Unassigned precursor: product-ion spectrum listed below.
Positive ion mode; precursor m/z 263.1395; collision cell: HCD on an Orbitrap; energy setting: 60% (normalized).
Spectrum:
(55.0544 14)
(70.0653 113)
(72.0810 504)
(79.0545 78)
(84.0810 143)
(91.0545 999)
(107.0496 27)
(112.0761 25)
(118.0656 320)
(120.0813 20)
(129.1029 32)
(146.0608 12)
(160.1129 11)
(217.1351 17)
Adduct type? [M+H]+. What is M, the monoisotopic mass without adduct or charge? 262.1317. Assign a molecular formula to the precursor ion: C14H19N2O3+. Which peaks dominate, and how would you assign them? 118.0656 C8H8N+, 91.0545 C7H7+, 84.0810 C5H10N+, 72.0810 C4H10N+, 70.0653 C4H8N+. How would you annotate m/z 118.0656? C8H8N+. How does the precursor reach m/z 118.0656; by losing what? C6H11NO3. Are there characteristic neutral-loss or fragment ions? 91.0545 = benzyl/tropylium, 70.0653 = pyrrolinium (proline/pyrrolidine immonium). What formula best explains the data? C14H18N2O3. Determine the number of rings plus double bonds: 7. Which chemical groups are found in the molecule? amide, alcohol, benzene ring, pyrrolidine. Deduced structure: O=C(NCC(=O)N1CCCC1)C(O)c1ccccc1.
